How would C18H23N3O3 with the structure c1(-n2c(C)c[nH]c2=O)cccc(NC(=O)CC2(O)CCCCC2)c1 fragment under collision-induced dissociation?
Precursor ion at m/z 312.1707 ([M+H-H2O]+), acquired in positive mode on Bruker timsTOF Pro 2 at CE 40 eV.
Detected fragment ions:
strong (>30%): 216.0770 190.0982 173.0706 95.0855
medium (5-30%): 214.0979 200.0818 199.0502 158.0478 145.0763 132.0683 123.0807 81.0694
CCS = 178.9
